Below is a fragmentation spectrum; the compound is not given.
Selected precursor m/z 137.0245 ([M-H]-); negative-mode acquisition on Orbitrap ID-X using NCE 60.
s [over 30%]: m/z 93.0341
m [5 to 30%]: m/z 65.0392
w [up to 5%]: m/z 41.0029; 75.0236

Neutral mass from [M-H]-: 137.0245 + 1.0073 = 138.0318 Da.
Against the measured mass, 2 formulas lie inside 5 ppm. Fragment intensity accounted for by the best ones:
C7H6O3 +0.6 ppm, 100%
C5H8F2S +2.2 ppm, 15%
The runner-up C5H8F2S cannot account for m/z 93.0341, which C7H6O3 explains as C6H5O-.
Fragment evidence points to C7H6O3; deviation +0.6 ppm, 5 rings plus double bonds.
Sub-formulas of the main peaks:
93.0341 C6H5O-, loss of carbon dioxide (CO2)
65.0392 C5H5-, loss of C2O3
NPClassifier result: Shikimates and Phenylpropanoids; Phenolic acids (C6-C1)
The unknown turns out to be 4-HYDROXYBENZOIC ACID; its formula is C7H6O3 and its SMILES is c1(C(=O)O)ccc(O)cc1.
